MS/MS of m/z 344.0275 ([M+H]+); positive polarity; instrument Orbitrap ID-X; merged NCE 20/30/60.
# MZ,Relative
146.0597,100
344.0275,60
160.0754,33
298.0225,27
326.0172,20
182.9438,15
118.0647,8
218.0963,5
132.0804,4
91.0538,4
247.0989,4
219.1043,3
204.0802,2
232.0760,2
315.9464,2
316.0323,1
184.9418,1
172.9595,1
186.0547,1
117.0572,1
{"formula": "C17H14BrNO2", "name": "3-(4-Bromophenacyl)-1-methyl-2-indolinone", "smiles": "CN1C(=O)C(CC(=O)c2ccc(Br)cc2)c2ccccc21"}
